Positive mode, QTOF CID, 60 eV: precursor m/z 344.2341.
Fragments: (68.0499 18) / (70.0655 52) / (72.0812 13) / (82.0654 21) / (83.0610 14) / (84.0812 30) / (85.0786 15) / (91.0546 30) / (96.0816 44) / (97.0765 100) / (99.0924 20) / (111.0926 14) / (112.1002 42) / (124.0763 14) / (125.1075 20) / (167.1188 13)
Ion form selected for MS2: [M+H]+. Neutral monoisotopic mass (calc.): 343.2260. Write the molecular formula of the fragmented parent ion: C20H30N3O2+. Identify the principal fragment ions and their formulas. 112.1002 C6H12N2+, 97.0765 C5H9N2+, 96.0816 C6H10N+, 91.0546 C7H7+, 70.0655 C4H8N+. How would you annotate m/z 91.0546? C7H7+. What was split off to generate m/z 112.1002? C14H18NO2. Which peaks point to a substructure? 70.0655 = pyrrolinium (proline/pyrrolidine immonium). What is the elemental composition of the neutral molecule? C20H29N3O2. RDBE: 8. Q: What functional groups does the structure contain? lactam; tertiary amine; benzene ring; piperazine. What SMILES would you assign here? Cc1ccccc1OCCN1CCN(C2CCN(C3CC3)C2=O)CC1. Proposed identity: 1-cyclopropyl-3-{4-[2-(2-methylphenoxy)ethyl]piperazin-1-yl}pyrrolidin-2-one.
